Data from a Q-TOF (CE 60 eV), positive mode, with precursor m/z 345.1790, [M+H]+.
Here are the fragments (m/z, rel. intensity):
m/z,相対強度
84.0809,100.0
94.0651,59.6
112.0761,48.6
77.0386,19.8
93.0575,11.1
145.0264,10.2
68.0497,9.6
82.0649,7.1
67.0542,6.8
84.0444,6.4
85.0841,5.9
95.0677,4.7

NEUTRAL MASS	344.1712
FRAGMENTS	112.0761 C6H10NO+; 94.0651 C6H8N+; 93.0575 C6H7N+; 84.0809 C5H10N+; 77.0386 C6H5+
FORMULA	C17H23F3N2O2
GROUPS	amide, secondary amine, benzene ring, piperidine, trifluoromethyl
SMILES	CCC(CNC(=O)C1CCNCC1)Oc1cccc(C(F)(F)F)c1
